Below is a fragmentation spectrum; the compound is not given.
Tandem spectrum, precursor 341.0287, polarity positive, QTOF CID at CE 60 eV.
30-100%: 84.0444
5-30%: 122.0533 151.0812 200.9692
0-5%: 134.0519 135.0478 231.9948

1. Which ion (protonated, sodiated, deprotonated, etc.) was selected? [M+H]+
2. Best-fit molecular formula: C14H14BrFN2O2
3. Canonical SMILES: O=C1CCC(C(=O)N2CCc3c(Br)ccc(F)c3C2)N1
